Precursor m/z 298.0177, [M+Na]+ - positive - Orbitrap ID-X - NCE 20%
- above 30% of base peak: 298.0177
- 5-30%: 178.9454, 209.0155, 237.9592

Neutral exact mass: 275.0286
Which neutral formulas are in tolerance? C10H13NO4S2 (-0.4 ppm), C6H9F3N3O4P (+0.7 ppm), C8H7F2N5O2S (-1.4 ppm), C9H9NO9 (+2.7 ppm), C9H11FN3O2PS (-3.2 ppm); 20 CHNOPSFCl formulas within 5 ppm
Predicted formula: C10H13NO4S2
Best-matching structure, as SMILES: O=C(O)C1CCCN(S(=O)(=O)c2cccs2)C1
